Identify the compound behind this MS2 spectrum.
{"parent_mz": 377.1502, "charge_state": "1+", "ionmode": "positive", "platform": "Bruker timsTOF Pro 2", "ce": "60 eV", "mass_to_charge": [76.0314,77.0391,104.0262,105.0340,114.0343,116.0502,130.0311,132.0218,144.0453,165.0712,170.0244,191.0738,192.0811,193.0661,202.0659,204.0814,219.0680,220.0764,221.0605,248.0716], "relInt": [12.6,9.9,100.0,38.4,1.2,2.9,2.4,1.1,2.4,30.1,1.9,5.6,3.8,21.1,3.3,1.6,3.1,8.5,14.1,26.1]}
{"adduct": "[M+H]+", "formula": "C22H20N2O4", "smiles": "O=C(O)C1CCN(C(=O)c2ccccc2-c2ncc(-c3ccccc3)o2)CC1"}
